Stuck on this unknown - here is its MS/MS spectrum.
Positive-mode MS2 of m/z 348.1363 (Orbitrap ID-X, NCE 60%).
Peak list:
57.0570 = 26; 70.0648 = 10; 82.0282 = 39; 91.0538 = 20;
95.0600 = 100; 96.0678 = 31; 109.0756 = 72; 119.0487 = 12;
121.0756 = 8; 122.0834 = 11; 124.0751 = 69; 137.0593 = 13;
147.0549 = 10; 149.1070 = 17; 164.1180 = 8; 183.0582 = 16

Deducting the [M+H]+ adduct from the precursor gives 348.1363 - 1.0073 = 347.1290 Da.
Formula: C17H21N3O3S, -3.9 ppm, RDBE 9 (one of 35 candidates at 5 ppm).
Main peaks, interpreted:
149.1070 C9H13N2+, loss of C8H9NO3S
122.0834 C7H10N2+, loss of C10H12NO3S
119.0487 C8H7O+, loss of C9H15N3O2S
109.0756 C6H9N2+, loss of C11H13NO3S
96.0678 C5H8N2+, loss of C12H14NO3S
95.0600 C5H7N2+, loss of C12H15NO3S
91.0538 C7H7+, loss of C10H15N3O3S
70.0648 C4H8N+, loss of C13H14N2O3S
57.0570 C3H7N+, loss of C14H15N2O3S
Conclusion: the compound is CC(=O)c1cccc(S(=O)(=O)N2CCCC(c3ccn(C)n3)C2)c1, formula C17H21N3O3S.
